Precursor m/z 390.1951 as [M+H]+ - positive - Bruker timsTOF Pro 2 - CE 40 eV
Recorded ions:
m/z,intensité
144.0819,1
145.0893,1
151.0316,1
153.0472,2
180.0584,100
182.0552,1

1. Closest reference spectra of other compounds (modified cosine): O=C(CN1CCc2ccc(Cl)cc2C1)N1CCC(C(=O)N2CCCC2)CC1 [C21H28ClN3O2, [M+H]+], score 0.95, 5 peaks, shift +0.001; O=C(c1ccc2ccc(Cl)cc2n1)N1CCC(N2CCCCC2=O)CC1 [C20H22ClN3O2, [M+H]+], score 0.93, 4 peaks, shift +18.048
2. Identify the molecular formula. C21H28ClN3O2
3. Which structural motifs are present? amide, tertiary amine, benzene ring, piperidine, pyrrolidine, aryl chloride
4. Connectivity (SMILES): C1CN(CC(=O)N2CCC(C(=O)N3CCCC3)CC2)Cc2ccc(Cl)cc21
